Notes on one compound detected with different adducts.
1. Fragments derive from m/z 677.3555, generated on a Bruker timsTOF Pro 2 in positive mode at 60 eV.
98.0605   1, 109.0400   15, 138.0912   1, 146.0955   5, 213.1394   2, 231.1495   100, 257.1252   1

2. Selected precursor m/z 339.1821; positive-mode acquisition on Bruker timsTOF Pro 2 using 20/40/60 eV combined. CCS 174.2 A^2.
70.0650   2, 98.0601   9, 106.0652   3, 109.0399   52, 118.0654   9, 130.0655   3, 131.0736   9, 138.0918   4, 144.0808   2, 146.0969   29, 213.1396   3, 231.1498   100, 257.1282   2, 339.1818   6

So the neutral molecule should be 338.1741 from 677.3555 as [2M+H]+; 338.1748 from 339.1821 as [M+H]+.
Formula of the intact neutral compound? C19H22N4O2
MS2 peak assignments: from the [M+H]+ precursor, 231.1498 C14H19N2O+; 146.0969 C10H12N+; 118.0654 C8H8N+; 109.0399 C5H5N2O+; 98.0601 C5H8NO+
Can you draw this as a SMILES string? Cc1[nH]ncc1C(=O)N1CC(CCN2CCCC2=O)c2ccccc21
